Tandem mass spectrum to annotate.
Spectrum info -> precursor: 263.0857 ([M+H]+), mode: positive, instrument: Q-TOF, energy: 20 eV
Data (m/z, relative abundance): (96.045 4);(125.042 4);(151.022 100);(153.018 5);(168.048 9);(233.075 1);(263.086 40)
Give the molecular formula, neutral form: C13H14N2O2S
Can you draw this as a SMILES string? c1c(-c2nc(C3CCOC3)no2)sc2c1CCC2
